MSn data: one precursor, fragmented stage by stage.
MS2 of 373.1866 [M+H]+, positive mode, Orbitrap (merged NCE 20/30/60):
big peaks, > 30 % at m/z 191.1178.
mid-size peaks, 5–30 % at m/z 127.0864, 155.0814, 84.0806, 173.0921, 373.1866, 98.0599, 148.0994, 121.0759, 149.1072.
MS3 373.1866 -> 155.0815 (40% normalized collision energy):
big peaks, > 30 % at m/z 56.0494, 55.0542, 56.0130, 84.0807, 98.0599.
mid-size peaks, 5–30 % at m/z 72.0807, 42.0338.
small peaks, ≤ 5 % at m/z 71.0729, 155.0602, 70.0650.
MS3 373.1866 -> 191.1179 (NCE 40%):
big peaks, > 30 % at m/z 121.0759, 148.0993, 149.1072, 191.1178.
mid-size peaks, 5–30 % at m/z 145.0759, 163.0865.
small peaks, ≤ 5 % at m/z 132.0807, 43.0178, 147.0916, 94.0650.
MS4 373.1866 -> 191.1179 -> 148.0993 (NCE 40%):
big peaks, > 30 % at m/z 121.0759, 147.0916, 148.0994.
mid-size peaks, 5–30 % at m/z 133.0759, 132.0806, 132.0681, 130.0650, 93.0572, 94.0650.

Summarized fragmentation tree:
C19H25N4O4+ -(C12H14N2O2)-> C7H11N2O2+
C19H25N4O4+ -(C8H10N2O3)-> C11H15N2O+ -(C2H3O)-> C9H12N2+
formula	C19H24N4O4
smiles	CCC1(C)NC(=O)N(CC(=O)Nc2ccc3c(c2)CCCN3C(C)=O)C1=O
